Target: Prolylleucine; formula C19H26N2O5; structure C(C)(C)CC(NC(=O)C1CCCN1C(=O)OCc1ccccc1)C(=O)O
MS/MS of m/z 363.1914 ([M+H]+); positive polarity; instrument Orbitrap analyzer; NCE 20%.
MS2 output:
70.0651 33
91.0543 100
160.1122 72
181.1339 2
183.1496 4
209.1288 3
222.1493 9
227.1396 3
319.2021 24
